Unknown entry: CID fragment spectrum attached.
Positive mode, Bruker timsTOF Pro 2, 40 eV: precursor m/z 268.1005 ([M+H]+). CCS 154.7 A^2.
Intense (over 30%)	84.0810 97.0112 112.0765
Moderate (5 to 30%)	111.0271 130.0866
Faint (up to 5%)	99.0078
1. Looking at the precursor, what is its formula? C13H18NO3S+
2. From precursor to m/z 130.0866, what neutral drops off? C7H6OS
3. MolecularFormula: C13H17NO3S
4. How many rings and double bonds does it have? 6
5. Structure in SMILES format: O=C(O)C1CCCN(C(=O)CCc2cccs2)C1
